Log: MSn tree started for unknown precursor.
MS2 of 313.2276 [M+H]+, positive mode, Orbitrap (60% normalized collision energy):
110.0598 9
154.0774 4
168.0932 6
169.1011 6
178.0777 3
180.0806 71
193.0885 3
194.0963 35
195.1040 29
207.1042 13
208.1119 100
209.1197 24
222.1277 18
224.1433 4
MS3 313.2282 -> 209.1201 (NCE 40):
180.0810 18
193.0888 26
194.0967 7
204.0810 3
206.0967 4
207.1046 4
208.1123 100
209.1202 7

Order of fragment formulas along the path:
C20H29N2O+ -(C5H14NO)-> C15H15N+
1. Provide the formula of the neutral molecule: C20H28N2O
2. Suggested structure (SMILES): CCc1cccc(CC)c1C(OCCN(C)C)c1ccncc1
